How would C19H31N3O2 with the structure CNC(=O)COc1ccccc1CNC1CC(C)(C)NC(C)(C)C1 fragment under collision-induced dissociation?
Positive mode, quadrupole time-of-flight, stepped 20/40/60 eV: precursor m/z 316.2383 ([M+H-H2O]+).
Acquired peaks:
strong (>30%): 82.065 [C5H8N+] 132.081 [C9H10N+] 175.124 [C11H15N2+] 316.239 [C19H30N3O+]
medium (5-30%): 77.039 [C6H5+] 104.050 [C7H6N+] 106.066 [C7H8N+] 118.066 [C8H8N+] 146.097 [C10H12N+] 147.093 [C9H11N2+] 223.181
weak (<5%): 84.081 [C5H10N+] 91.055 [C7H7+] 117.058 [C8H7N+] 131.073 [C9H9N+] 144.081 [C10H10N+]
